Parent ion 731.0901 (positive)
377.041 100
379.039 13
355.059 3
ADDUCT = [2M+Na]+
FORMULA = C15H15FN2O3S2
PRECURSOR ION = C30H30F2N4NaO6S4+
INSTRUMENT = Bruker timsTOF Pro 2
COLLISION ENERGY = 40 eV
CCS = 258.6
